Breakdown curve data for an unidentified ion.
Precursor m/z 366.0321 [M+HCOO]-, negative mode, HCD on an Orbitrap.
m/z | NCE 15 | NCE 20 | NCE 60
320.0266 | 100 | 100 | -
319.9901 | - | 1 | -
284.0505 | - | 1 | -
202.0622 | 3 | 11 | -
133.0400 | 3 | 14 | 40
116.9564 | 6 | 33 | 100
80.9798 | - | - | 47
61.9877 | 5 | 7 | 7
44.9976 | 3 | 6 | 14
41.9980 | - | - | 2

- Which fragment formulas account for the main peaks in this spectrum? 320.0266 C14H11ClN3O2S-; 202.0622 C10H8N3O2-; 80.9798 C4HS-
- Empirical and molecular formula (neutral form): C14H12ClN3O2S
- Please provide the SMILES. O=C(NCCn1cc(-c2ccoc2)cn1)c1ccc(Cl)s1
